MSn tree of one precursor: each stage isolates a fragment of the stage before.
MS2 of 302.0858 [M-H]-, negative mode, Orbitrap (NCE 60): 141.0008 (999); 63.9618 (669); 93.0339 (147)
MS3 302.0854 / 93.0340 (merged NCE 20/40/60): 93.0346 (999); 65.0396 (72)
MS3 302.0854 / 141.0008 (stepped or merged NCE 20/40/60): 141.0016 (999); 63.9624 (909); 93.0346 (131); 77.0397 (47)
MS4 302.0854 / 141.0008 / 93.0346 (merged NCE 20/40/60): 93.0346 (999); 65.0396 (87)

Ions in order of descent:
C16H16NO3S-, minus C10H11NO gives C6H5O2S-, minus OS gives C6H5O-
{"formula": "C16H17NO3S", "smiles": "c1ccc(NC(=O)CCS(=O)(=O)c2ccccc2)c(C)c1"}
